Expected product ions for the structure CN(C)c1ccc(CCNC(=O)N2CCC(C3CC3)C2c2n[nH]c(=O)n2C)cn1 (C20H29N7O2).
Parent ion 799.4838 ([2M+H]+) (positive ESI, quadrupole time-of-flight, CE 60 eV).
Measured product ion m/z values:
110.098 48 C7H12N+
112.050 48 C4H6N3O+
149.104 31
149.108 77 C9H13N2+
151.079 83
166.134 77 C9H16N3+
192.113 645 C10H14N3O+
209.140 52 C10H17N4O+
236.115 34 C10H14N5O2+
236.125 30
400.247 999 C20H30N7O2+
